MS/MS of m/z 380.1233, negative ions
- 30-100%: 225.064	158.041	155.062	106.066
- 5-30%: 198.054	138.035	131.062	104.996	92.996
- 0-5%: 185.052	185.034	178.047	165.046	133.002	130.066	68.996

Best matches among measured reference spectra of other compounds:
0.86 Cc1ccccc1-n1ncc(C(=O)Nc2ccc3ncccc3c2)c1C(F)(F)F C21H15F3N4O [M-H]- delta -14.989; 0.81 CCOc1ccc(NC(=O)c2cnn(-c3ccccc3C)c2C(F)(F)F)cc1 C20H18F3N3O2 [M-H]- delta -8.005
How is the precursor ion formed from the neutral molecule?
[M-H]-
Molecular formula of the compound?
C18H18F3N3O3
How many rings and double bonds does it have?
10
Record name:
3-methyl-1-[1-(2-methylphenyl)-5-(trifluoromethyl)-1H-pyrazole-4-carbonyl]pyrrolidine-3-carboxylic acid
Connectivity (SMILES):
Cc1ccccc1-n1ncc(C(=O)N2CCC(C)(C(=O)O)C2)c1C(F)(F)F
Instrument:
Bruker timsTOF Pro 2
Which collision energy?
60 eV
CCS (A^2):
199.7
